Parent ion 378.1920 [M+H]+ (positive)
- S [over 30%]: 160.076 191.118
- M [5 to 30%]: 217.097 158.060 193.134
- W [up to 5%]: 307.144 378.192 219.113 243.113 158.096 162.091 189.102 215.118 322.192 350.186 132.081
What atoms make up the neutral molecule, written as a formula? C21H23N5O2. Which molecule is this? 1-(3-methoxyphenyl)-4-[1-(4-methylphenyl)-1H-1,2,3-triazole-4-carbonyl]piperazine. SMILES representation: COc1cccc(N2CCN(C(=O)c3cn(-c4ccc(C)cc4)nn3)CC2)c1. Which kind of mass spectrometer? Orbitrap ID-X. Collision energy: 20% (normalized).
